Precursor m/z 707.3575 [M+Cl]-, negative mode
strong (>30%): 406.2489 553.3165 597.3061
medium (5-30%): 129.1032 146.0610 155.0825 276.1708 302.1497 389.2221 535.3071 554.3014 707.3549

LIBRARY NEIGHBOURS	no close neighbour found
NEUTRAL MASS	672.3887
FORMULA	C39H52N4O6
CLASS	Organic acids and derivatives > Peptidomimetics > Hybrid peptides
SMILES	CC(C)CC(NC(=O)C(Cc1ccccc1)CC(O)C(Cc1ccccc1)NC(=O)OC(C)(C)C)C(=O)NC(Cc1ccccc1)C(N)=O
INSTRUMENT	Orbitrap ID-X
COLLISION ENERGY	merged NCE 20/30/60
